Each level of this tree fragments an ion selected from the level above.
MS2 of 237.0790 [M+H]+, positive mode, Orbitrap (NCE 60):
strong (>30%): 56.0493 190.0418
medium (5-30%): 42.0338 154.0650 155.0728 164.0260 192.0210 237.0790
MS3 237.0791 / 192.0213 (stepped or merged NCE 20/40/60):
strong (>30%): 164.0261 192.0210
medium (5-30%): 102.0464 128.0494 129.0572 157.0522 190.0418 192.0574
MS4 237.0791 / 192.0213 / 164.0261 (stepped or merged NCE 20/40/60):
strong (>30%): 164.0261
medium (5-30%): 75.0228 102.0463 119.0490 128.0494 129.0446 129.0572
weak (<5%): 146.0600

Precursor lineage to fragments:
C12H14ClN2O+, minus C2H7N gives C10H7ClNO+, minus CO gives C9H7ClN+
- Give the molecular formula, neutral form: C12H13ClN2O
- In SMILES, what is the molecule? O=C1Nc2cc(Cl)ccc2C12CCNCC2
